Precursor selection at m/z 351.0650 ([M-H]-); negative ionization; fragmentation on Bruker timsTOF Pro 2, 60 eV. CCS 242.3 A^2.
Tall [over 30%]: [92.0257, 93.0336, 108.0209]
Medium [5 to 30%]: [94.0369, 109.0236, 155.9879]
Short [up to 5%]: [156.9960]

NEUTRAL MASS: 352.0729
FRAGMENTS: 155.9879 C6H4O3S-, 93.0336 C6H5O-, 92.0257 C6H4O-
FORMULA: C15H16N2O6S
RDBE: 9
SMILES: Cc1noc(C2CC2)c1NS(=O)(=O)c1ccc(OCC(=O)O)cc1
